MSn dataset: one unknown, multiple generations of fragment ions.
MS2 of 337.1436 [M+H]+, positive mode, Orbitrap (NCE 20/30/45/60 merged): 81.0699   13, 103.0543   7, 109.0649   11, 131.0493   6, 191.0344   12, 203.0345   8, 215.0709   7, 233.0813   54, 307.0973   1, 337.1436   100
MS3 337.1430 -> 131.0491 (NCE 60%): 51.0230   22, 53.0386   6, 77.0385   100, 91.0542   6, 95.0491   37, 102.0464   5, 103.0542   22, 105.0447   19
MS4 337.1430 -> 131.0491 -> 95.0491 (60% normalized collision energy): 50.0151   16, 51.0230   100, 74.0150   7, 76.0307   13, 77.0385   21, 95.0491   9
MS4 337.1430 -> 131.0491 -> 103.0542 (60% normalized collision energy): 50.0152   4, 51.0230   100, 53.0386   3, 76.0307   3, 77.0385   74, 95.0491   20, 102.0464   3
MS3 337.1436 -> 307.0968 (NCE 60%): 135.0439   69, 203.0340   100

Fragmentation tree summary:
C21H21O4+ -(C12H14O3)-> C9H7O+ -(C3)-> C6H7O+
C21H21O4+ -(C12H14O3)-> C9H7O+ -(CO)-> C8H7+
C21H21O4+ -(C2H6)-> C19H15O4+
Formula: C21H20O4
Smiles: COc1cc2c(c3c1C(=O)CC(c1ccccc1)O3)C1C(O2)C1(C)C
